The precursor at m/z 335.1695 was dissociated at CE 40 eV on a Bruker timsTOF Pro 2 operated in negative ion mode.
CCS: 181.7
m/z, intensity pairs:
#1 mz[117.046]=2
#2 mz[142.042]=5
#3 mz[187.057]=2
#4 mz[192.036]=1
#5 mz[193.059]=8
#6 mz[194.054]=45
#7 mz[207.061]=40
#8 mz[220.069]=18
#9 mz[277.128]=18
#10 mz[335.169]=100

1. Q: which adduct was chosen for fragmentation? [M-H]-
2. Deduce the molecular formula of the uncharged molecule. C17H22F2N4O
3. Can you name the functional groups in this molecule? tertiary amine, aniline nitrogen, benzene ring, morpholine, pyrimidine
4. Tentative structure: FC(F)c1nc(NCCN2CCOC(C)(C)C2)c2ccccc2n1
